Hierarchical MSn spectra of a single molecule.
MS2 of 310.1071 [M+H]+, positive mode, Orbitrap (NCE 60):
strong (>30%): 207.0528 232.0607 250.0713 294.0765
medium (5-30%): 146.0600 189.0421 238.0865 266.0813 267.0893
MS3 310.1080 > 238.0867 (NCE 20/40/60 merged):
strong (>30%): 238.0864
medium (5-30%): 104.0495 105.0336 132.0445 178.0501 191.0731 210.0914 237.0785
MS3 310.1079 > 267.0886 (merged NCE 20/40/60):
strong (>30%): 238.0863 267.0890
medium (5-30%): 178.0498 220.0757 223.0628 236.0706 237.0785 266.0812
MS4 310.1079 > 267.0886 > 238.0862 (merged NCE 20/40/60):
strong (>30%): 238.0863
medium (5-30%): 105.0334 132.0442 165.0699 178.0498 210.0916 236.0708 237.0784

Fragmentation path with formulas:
C18H16NO4+ -(C3H4O2)-> C15H12NO2+
C18H16NO4+ -(C2H3O)-> C16H13NO3+ -(CHO)-> C15H12NO2+
FORMULA	C18H15NO4
SMILES	COc1cc(OC)c2c(=O)c(C(=O)c3ccccc3)c[nH]c2c1
NAME	3-benzoyl-5,7-dimethoxyquinolin-4-ol
